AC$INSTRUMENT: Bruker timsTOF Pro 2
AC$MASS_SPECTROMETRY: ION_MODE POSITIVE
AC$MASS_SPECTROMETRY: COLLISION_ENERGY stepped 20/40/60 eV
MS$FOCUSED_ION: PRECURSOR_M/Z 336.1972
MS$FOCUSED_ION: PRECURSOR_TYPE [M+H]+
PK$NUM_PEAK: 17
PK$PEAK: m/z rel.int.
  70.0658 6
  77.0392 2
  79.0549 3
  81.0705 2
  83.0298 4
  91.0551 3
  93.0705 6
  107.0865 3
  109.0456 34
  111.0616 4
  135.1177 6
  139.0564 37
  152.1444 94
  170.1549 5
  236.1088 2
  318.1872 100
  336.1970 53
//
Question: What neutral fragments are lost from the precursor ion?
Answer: H2O (water) to 318.1872
Question: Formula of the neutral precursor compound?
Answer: C19H26FNO3
Question: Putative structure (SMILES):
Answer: COc1ccc(F)cc1CC(=O)N1CCCC1C1CCCCC1O
Question: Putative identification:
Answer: 2-(5-fluoro-2-methoxyphenyl)-1-[2-(2-hydroxycyclohexyl)pyrrolidin-1-yl]ethan-1-one
